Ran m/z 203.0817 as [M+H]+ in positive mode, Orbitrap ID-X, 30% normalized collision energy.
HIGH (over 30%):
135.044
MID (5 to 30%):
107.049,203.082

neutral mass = 202.0742
formula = C11H10N2O2
smiles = n1ccn(Cc2ccc(C(=O)O)cc2)c1
